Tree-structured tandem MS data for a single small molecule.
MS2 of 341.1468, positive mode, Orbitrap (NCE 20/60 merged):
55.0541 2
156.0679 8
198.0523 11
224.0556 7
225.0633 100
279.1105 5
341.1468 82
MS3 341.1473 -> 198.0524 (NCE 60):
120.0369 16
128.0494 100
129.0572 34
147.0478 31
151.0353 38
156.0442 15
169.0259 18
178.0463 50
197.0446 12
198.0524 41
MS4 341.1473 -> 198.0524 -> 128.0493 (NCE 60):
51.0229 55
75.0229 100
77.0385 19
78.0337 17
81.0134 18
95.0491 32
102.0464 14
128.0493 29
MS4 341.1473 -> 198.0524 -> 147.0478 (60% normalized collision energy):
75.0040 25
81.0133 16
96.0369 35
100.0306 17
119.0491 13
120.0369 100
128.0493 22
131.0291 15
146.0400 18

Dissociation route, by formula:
C17H20F3N2O2+ -(C7H13NO2)-> C10H7F3N+ -(CHF3)-> C9H6N+
1. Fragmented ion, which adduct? [M+H]+
2. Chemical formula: C17H19F3N2O2
3. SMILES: OCCOC1CCN(c2ccnc3cc(C(F)(F)F)ccc23)CC1
